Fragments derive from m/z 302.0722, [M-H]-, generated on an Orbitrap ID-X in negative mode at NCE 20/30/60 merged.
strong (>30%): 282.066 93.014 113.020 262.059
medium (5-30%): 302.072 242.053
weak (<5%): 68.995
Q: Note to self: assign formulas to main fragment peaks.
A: 282.066 C13H8F4N3-, 262.059 C13H7F3N3-, 242.053 C13H6F2N3-, 113.020 C6H3F2-, 93.014 C6H2F-, 68.995 CF3-
Q: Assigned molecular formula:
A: C13H10F5N3
Q: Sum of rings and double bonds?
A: 8
Q: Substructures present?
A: aniline nitrogen; benzene ring; pyrimidine; trifluoromethyl; aryl fluoride
Q: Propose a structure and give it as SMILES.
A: Cc1nc(NCc2c(F)cccc2F)cc(C(F)(F)F)n1
